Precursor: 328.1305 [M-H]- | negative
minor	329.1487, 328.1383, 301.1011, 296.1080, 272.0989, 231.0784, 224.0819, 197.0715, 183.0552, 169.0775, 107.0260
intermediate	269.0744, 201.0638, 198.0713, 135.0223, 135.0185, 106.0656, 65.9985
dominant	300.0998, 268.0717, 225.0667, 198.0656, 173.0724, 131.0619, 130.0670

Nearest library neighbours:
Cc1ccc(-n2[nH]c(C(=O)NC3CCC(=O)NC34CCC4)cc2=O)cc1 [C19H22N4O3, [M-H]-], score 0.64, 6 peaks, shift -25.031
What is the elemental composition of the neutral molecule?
C17H19N3O4
Which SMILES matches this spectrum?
COC(=O)C1(NC(=O)c2cc(=O)n(-c3ccc(C)cc3)[nH]2)CCC1
Q: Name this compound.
methyl 1-[1-(4-methylphenyl)-5-oxo-2,5-dihydro-1H-pyrazole-3-amido]cyclobutane-1-carboxylate
Which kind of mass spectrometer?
Bruker timsTOF Pro 2
Energy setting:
40 eV
CCS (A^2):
186.8
